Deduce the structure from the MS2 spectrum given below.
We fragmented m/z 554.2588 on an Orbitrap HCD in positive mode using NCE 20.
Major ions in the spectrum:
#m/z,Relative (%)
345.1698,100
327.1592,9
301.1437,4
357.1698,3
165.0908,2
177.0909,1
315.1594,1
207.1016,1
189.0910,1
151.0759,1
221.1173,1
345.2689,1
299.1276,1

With [M+NH4]+ as the ion type, we get M = 554.2588 - 18.0338 = 536.2250.
Q: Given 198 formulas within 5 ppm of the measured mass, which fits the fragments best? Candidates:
C27H35F2N2O5P -0.4 ppm, 100%
C26H31F3N4O5 +0.6 ppm, 100%
C28H35ClF2N2O4 -0.7 ppm, 100%
C24H33F5N4O2S +1.0 ppm, 100%
C27H36O11 -1.5 ppm, 100%
Fragment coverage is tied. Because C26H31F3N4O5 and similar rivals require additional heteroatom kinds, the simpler C27H36O11 is chosen (-1.5 ppm; RDBE 10).
Candidate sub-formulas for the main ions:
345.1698 C20H25O5+, loss of C7H15NO6
327.1592 C20H23O4+, loss of C7H17NO7
301.1437 C18H21O4+, loss of C9H19NO7
Rough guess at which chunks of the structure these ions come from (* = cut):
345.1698 *C1c2cc(CCCO)cc(OC)c2OC1c1ccc(OC)c(OC)c1
Conclusion: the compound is COc1ccc(C2Oc3c(OC)cc(CCCO)cc3C2COC2OC(CO)C(O)C(O)C2O)cc1OC, formula C27H36O11.
Compound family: 2-arylbenzofuran flavonoids
